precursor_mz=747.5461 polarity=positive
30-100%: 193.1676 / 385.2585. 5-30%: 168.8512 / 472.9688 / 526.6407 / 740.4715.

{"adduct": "[2M+Na]+", "formula": "C19H34N6O", "name": "3-(1-cyclohexyl-1H-1,2,4-triazol-3-yl)-1-[2-methyl-2-(3-methylpiperidin-1-yl)propyl]urea", "smiles": "CC1CCCN(C(C)(C)CNC(=O)Nc2ncn(C3CCCCC3)n2)C1", "instrument": "Bruker timsTOF Pro 2", "collision_energy": "60 eV", "ccs": "288.3"}
